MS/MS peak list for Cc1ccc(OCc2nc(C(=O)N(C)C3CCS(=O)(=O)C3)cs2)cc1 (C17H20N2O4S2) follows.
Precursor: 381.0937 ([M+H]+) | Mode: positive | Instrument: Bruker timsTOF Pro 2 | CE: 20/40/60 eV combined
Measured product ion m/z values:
69.987:4.8 91.055:3.3 96.999:30.2 98.006:7.8 121.065:3.2 124.994:49.2 132.057:5.3 163.022:2.9 173.030:5.7 181.043:4.0 186.055:4.0 204.048:3.5 232.043:100.0 234.040:6.6 273.037:14.4 381.094:25.0
